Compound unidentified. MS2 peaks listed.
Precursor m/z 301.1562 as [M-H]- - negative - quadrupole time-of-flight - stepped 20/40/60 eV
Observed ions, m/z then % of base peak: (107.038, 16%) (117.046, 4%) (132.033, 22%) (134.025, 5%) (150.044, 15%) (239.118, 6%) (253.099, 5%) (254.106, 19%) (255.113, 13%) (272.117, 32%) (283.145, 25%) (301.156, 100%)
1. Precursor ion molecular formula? C17H21N2O3-
2. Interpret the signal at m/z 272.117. C15H16N2O3-
3. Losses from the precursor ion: H2O (water) to 283.145
4. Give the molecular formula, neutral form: C17H22N2O3
5. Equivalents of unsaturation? 8
6. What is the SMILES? CCOc1ccc(NC(=O)C2CC23CCCC3)c(C(N)=O)c1
